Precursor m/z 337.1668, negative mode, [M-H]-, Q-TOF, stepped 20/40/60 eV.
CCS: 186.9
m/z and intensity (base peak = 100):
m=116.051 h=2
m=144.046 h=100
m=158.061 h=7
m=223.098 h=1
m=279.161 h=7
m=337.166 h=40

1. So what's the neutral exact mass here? 338.1743
2. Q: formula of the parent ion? C19H21N4O2-
3. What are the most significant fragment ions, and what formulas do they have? 279.161 C17H19N4-, 158.061 C10H8NO-, 144.046 C9H6NO-
4. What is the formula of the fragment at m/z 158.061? C10H8NO-
5. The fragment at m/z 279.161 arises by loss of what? C2H2O2
6. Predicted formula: C19H22N4O2
7. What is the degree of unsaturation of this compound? 11
8. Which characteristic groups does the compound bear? amide, benzene ring, pyridine, pyrazole
9. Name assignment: N-(1-tert-butyl-3-methyl-1H-pyrazol-5-yl)-2-(quinolin-8-yloxy)acetamide
10. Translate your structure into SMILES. Cc1cc(NC(=O)COc2cccc3cccnc23)n(C(C)(C)C)n1
